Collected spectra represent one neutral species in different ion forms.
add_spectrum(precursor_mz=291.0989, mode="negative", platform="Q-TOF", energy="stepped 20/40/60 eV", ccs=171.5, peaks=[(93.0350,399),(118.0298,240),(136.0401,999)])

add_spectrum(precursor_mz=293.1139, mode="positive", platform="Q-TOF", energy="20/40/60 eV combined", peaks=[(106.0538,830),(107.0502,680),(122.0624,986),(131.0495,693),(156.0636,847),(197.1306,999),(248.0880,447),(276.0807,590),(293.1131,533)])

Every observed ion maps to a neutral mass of 292.1062 from 291.0989 as [M-H]-, 292.1066 from 293.1139 as [M+H]+.
{"formula": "C14H16N2O5", "fragments": "from the [M-H]- precursor, 136.0401 C7H6NO2-, 118.0298 C7H4NO-, 93.0350 C6H5O-", "smiles": "NC(=O)c1ccc(OCC(=O)N2CCCC2C(=O)O)cc1"}
